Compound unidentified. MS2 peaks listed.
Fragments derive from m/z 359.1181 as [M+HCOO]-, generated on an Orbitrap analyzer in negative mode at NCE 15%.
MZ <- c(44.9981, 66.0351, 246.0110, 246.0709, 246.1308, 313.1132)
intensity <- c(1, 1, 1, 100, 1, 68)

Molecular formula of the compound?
C16H18N4OS
Proposed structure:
O=C(CC(c1ccsc1)n1cccc1)NCCc1cnc[nH]1
